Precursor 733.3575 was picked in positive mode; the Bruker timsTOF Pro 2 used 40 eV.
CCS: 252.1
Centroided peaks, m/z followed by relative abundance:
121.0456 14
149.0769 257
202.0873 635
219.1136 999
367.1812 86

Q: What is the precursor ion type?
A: [2M+H]+
Q: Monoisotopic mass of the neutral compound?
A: 366.1744
Q: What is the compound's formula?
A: C22H23FN2O2
Q: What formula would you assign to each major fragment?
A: 367.1812 C22H24FN2O2+
